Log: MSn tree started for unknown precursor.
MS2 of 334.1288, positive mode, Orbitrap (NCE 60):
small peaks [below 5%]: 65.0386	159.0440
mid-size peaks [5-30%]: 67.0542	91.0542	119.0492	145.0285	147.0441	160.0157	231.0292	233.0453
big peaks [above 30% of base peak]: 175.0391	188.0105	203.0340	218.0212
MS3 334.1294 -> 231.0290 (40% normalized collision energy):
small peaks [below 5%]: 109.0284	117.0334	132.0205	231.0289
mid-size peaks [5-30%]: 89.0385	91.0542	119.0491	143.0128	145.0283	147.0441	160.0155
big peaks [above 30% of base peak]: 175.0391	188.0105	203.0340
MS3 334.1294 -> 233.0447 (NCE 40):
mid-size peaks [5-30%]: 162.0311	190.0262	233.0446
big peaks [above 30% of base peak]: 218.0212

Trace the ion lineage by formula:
C17H20NO6+ -(C5H13NO)-> C12H7O5+
C17H20NO6+ -(C5H11NO)-> C12H9O5+
Adduct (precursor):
[M+NH4]+
Elemental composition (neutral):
C17H16O6
Can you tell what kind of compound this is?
Furanocoumarins
Can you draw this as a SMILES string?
COc1c2ccoc2c(OCC2OC2(C)C)c2oc(=O)ccc12
Identify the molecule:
Byakangelicol
Natural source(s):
Angelica dahurica, Angelica pubescens, Angelica pachycarpa, among others
